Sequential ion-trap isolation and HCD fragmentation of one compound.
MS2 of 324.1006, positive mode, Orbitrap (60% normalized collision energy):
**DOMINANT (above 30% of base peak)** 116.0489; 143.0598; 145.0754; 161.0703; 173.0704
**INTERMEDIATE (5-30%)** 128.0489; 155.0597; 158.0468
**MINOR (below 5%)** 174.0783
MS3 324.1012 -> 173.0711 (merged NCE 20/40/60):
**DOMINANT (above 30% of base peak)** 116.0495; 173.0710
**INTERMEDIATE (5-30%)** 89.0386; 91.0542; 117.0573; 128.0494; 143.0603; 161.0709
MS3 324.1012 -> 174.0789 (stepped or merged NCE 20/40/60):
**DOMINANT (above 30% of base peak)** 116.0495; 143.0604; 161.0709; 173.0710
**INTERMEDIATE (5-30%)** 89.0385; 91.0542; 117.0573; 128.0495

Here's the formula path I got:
C14H18N3O4S+ -(C4H9NO3S)-> C10H9N2O+
C14H18N3O4S+ -(C4H8NO3S)-> C10H10N2O+
1. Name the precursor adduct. [M+H]+
2. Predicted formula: C14H17N3O4S
3. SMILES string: c12cccc(NS(=O)(=O)N3CCOCC3)c1nc(OC)cc2
